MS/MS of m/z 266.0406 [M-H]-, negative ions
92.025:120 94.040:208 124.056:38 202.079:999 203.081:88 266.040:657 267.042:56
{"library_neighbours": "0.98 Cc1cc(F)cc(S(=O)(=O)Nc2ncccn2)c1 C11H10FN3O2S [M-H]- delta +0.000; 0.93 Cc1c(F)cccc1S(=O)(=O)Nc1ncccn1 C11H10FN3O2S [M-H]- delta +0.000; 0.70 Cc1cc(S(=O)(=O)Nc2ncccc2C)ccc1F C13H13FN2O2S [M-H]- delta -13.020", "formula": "C11H10FN3O2S", "smiles": "Cc1ccc(S(=O)(=O)Nc2ncccn2)cc1F", "instrument": "Bruker timsTOF Pro 2", "collision_energy": "20/40/60 eV combined", "ccs": "165.3"}
